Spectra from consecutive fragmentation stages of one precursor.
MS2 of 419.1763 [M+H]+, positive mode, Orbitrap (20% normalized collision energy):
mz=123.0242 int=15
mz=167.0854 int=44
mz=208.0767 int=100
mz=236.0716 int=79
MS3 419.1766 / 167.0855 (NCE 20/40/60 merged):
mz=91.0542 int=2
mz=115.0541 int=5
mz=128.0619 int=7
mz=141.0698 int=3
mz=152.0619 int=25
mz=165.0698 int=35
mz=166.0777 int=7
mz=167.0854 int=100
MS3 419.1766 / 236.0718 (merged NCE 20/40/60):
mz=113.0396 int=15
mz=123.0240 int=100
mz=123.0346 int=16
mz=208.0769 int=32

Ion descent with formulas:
C25H24FN2O3+, minus C12H13FN2O3 gives C13H11+
C25H24FN2O3+, minus C13H13N gives C12H11FNO3+
Formula	C25H23FN2O3
Smiles	O=C(NCc1ccc(-c2ccccc2)cc1)C1CC(O)CN1C(=O)c1ccc(F)cc1
